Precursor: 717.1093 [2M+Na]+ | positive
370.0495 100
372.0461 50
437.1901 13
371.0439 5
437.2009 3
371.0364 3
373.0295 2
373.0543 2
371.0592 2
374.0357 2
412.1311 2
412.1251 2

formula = C14H18ClNO5S
rdbe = 6
instrument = Bruker timsTOF Pro 2
collision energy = 60 eV
ccs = 258.1
